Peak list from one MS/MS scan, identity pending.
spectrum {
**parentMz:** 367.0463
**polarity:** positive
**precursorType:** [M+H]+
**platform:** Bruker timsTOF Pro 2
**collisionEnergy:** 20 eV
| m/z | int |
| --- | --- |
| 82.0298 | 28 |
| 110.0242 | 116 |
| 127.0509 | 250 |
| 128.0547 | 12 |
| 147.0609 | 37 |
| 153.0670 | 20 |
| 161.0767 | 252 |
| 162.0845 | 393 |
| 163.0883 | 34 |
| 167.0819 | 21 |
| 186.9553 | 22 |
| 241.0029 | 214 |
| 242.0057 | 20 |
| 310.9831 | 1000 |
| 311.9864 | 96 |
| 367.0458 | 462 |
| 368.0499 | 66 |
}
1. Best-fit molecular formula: C16H16BrFN2O2
2. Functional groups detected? amide, benzene ring, aryl fluoride, aryl bromide
3. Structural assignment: O=C(NC(CC1CC1)c1cc(F)cc(Br)c1)c1cc(C)no1
4. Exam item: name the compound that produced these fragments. N-[1-(3-bromo-5-fluorophenyl)-2-cyclopropylethyl]-3-methyl-1,2-oxazole-5-carboxamide
